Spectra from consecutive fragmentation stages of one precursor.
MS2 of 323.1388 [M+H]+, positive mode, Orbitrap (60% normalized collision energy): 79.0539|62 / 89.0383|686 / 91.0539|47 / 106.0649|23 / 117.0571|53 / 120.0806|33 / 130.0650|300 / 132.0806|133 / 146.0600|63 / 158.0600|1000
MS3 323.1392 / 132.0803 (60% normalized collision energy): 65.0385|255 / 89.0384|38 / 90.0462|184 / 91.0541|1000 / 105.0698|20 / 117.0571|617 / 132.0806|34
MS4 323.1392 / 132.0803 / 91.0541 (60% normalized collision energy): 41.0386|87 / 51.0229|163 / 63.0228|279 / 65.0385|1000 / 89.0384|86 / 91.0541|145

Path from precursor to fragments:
C19H19N2O3+, minus C10H9NO3 gives C9H10N+, minus C2H3N gives C7H7+
Question: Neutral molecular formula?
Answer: C19H18N2O3
Question: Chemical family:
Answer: Organic acids and derivatives > Carboxylic acids and derivatives
Question: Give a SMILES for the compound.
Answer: c1c(C(=O)NC(Cc2ccccc2)C(=O)O)n(C)c2ccccc12
Question: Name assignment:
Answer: EiM08-36801
